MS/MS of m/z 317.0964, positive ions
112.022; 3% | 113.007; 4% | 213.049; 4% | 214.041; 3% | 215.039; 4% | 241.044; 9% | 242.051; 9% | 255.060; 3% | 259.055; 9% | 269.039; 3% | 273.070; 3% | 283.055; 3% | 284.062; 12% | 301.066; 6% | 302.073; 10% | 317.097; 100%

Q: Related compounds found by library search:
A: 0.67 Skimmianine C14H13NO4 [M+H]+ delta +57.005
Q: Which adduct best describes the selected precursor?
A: [M+H]+
Q: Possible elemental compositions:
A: C16H16N2O3S (+3.0 ppm), C8H21ClN6OS2 (-4.9 ppm), C12H20F3O2PS (+5.5 ppm); 65 CHNOPSFCl formulas within 10 ppm
Q: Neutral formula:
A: C16H16N2O3S
Q: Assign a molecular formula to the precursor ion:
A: C16H17N2O3S+
Q: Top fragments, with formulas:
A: 302.073 C15H14N2O3S+, 301.066 C15H13N2O3S+, 284.062 C15H12N2O2S+, 273.070 C14H13N2O2S+, 259.055 C13H11N2O2S+, 255.060 C14H11N2OS+, 242.051 C13H10N2OS+, 241.044 C13H9N2OS+
Q: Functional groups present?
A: methoxy, benzene ring, thiazole
Q: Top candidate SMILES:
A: COc1cccc(-c2nc(-c3c(C)noc3C)cs2)c1OC
Q: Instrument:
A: Bruker timsTOF Pro 2
Q: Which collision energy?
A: 20/40/60 eV combined
Q: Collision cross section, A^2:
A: 170.6
